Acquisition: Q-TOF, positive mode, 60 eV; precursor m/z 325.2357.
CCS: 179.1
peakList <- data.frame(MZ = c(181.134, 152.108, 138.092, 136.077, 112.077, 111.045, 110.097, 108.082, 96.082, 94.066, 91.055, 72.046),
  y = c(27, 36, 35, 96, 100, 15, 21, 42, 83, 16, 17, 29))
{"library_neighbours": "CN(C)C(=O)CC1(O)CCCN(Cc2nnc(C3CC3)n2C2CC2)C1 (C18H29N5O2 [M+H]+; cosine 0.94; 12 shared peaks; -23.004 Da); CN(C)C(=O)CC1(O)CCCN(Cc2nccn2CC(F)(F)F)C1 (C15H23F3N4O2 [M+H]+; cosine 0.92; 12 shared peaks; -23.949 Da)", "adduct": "[M+H]+", "neutral_mass": "324.2274", "formula": "C15H28N6O2", "precursor_ion": "C15H29N6O2+", "fragments": "136.077 C8H10NO+, 112.077 C6H10NO+, 96.082 C6H10N+", "smiles": "CN(C)C(=O)CC1(O)CCCN(Cc2nnnn2C(C)(C)C)C1"}
